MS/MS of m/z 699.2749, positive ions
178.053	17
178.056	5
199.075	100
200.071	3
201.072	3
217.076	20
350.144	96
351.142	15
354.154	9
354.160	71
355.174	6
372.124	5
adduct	[2M+H]+
formula	C18H23NO4S
rdbe	8
smiles	CCc1ccc(-c2ccc(C(=O)N(C)C(C)CS(C)(=O)=O)o2)cc1
instrument	Bruker timsTOF Pro 2
collision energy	40 eV
ccs	260.1
